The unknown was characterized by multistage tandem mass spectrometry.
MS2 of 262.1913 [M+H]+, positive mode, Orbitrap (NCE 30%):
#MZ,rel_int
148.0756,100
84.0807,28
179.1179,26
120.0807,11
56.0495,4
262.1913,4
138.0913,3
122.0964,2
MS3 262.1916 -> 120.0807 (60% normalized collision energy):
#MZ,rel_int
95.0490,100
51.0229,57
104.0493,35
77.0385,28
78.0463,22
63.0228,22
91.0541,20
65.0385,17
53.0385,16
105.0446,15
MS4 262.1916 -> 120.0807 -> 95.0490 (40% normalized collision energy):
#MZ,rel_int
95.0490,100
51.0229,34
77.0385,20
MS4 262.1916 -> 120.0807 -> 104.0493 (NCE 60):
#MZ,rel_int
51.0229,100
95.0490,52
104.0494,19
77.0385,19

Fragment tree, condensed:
C15H24N3O+ -(C7H14N2O)-> C8H10N+ -(CH4)-> C7H6N+
Q: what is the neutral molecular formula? C15H23N3O
Best-matching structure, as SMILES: CN(C)c1cccc(C(=O)N(C)C2CCNCC2)c1
